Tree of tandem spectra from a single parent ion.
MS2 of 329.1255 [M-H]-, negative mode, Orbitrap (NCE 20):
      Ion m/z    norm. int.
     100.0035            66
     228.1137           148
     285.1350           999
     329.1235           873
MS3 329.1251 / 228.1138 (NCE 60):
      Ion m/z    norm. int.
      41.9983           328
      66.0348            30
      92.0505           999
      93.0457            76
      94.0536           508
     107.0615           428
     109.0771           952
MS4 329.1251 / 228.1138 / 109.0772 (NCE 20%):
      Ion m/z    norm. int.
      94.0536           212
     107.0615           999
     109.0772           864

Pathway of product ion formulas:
C16H17N4O4-, minus C3H3NO3 gives C13H14N3O-, minus C7H5NO gives C6H9N2-
{"formula": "C16H18N4O4", "smiles": "Cc1nn(C)c(C)c1C(=O)Nc1ccc(C(=O)NCC(=O)O)cc1", "name": "2-{[4-(1,3,5-trimethyl-1H-pyrazole-4-amido)phenyl]formamido}acetic acid"}
